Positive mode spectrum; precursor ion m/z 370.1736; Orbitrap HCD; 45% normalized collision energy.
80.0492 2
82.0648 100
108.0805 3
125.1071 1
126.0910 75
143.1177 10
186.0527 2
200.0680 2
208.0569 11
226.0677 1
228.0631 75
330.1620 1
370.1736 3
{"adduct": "[M+H]+", "formula": "C18H22F3N3O2", "fragments": "228.0631 C11H9F3NO+, 208.0569 C11H8F2NO+, 143.1177 C7H15N2O+, 126.0910 C7H12NO+, 82.0648 C5H8N+", "smiles": "c1cc(N2CC(NC(=O)CCC3CCNC3)CC2=O)cc(C(F)(F)F)c1"}
